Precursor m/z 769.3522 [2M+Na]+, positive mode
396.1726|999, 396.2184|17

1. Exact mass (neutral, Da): 373.1824
2. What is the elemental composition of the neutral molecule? C20H27N3O2S
3. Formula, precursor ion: C40H54N6NaO4S2+
4. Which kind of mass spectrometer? Bruker timsTOF Pro 2
5. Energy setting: 20 eV
6. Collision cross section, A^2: 267.1
